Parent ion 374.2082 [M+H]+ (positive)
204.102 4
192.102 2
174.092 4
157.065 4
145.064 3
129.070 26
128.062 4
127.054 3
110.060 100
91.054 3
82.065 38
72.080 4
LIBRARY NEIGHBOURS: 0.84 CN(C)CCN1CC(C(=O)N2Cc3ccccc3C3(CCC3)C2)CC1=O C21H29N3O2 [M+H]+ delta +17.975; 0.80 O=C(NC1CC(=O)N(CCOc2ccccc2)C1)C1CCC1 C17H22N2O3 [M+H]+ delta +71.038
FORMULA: C20H27N3O4
FRAGMENTS: 129.070 C10H9+, 110.060 C6H8NO+, 82.065 C5H8N+
DIAGNOSTIC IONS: 91.054 = benzyl/tropylium
SMILES: CN(C)CCN1CC(C(=O)N2CC(C(=O)O)C(c3ccccc3)C2)CC1=O
NAME: rac-(3R,4S)-1-{1-[2-(dimethylamino)ethyl]-5-oxopyrrolidine-3-carbonyl}-4-phenylpyrrolidine-3-carboxylic acid
INSTRUMENT: Bruker timsTOF Pro 2
COLLISION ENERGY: 60 eV
CCS: 191.5
